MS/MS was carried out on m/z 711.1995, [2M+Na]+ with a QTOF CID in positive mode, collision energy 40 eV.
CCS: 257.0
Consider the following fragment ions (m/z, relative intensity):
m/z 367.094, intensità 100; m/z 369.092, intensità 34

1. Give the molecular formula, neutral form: C17H17ClN4O2
